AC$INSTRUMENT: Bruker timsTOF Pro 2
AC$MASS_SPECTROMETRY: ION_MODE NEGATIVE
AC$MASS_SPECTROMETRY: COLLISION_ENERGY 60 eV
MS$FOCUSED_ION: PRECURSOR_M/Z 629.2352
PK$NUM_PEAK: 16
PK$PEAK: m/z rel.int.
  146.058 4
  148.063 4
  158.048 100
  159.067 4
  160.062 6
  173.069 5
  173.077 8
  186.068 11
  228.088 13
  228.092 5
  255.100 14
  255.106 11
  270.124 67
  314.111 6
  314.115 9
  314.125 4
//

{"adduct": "[2M-H]-", "neutral_mass": "315.1219", "formula": "C16H17N3O4", "fragments": "314.115 C16H16N3O4-, 270.124 C15H16N3O2-, 186.068 C10H8N3O-", "smiles": "COc1ccc(-n2ccc(CNC(=O)C3CC3C(=O)O)n2)cc1"}
